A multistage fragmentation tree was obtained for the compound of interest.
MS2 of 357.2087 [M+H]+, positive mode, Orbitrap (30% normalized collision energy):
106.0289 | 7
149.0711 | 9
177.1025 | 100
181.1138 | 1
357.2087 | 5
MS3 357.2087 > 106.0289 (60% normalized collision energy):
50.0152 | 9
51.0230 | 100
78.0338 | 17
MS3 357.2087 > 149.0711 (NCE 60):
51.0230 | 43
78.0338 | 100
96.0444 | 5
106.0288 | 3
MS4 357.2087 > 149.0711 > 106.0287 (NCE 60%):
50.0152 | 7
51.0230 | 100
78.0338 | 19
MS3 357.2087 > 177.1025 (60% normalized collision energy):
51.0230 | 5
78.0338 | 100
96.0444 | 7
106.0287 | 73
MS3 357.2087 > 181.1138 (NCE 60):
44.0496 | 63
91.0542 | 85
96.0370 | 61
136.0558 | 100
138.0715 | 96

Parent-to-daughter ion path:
C20H26FN4O+ -(C14H22FN3)-> C6H4NO+
C20H26FN4O+ -(C12H17FN2)-> C8H9N2O+ -(C2H5N)-> C6H4NO+
C20H26FN4O+ -(C10H13FN2)-> C10H13N2O+
C20H26FN4O+ -(C10H12N2O)-> C10H14FN2+
Top-ranked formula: C20H25FN4O
Give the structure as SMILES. CC(CCN1CCN(c2ccc(F)cc2)CC1)NC(=O)c1cccnc1
Exam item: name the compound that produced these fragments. Niaprazine
